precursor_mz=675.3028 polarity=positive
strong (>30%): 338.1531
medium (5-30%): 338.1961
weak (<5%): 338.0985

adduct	[2M+H]+
neutral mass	337.1460
formula	C16H23N3O3S
instrument	Bruker timsTOF Pro 2
collision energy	20 eV
ccs	263.8
